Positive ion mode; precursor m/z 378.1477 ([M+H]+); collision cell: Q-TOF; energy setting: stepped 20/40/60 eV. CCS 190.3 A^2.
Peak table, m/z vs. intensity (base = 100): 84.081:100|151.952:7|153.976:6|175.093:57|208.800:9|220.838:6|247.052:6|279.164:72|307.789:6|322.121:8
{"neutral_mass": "377.1409", "precursor_ion": "C18H24N3O4S+", "fragments": "322.121 C15H20N3O3S+, 84.081 C5H10N+", "diagnostic_ions": "84.081 = tetrahydropyridinium (piperidine type)", "formula": "C18H23N3O4S", "smiles": "CCS(=O)(=O)N1CCC(C(=O)NCc2cc(-c3ccccc3)no2)CC1", "name": "1-(ethanesulfonyl)-N-[(3-phenyl-1,2-oxazol-5-yl)methyl]piperidine-4-carboxamide"}
